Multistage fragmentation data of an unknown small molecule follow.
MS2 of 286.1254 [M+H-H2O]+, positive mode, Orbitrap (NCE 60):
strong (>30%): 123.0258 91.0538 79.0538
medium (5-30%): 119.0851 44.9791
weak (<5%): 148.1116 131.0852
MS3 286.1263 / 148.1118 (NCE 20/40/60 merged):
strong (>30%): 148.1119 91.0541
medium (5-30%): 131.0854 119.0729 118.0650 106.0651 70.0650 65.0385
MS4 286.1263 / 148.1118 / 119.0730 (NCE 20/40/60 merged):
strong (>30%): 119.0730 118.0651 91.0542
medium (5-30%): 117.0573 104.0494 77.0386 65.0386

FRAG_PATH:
C17H20NOS+, minus C7H6OS gives C10H14N+, minus C2H5 gives C8H9N+
- Which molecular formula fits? C17H21NO2S
- Assigned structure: CCC(C(=O)NCCC(O)c1cccs1)c1ccccc1
